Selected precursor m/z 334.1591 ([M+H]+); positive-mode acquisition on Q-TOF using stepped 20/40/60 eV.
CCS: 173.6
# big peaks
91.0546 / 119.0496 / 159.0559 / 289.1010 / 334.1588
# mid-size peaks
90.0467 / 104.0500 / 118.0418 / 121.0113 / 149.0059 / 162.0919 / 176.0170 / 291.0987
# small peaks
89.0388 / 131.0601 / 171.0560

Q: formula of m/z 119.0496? C8H7O+. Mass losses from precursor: C2H7N (dimethylamine or ethylamine) to 289.1010. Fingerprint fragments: 91.0546 = benzyl/tropylium. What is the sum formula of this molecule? C17H23N3O2S. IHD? 8. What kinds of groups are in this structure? amide; thioether; benzene ring. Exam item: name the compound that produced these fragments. 3-({[(3-tert-butyl-1,2,4-oxadiazol-5-yl)methyl]sulfanyl}methyl)-N,N-dimethylbenzamide. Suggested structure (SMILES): CN(C)C(=O)c1cccc(CSCc2nc(C(C)(C)C)no2)c1.
